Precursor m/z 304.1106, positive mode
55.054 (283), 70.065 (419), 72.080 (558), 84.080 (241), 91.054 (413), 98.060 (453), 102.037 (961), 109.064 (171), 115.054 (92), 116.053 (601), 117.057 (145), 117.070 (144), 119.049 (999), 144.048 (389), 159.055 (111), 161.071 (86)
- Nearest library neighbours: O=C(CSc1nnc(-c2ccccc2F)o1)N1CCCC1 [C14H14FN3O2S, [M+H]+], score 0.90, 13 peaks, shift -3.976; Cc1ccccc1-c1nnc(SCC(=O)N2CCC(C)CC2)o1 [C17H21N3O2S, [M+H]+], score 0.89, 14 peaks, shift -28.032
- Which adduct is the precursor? [M+H]+
- Possible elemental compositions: C8H20ClFN5O2P (+2.0 ppm), C15H17N3O2S (-2.7 ppm), C23H13N (-4.9 ppm); 22 CHNOPSFCl formulas within 5 ppm
- Neutral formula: C15H17N3O2S
- Major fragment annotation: 116.053 C5H10NS+, 102.037 C4H8NS+, 98.060 C5H8NO+, 72.080 C4H10N+, 70.065 C4H8N+
- Annotation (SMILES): N1(C(=O)CSc2nnc(-c3cccc(C)c3)o2)CCCC1
- Which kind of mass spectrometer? Orbitrap ID-X
- Energy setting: 60% (normalized)
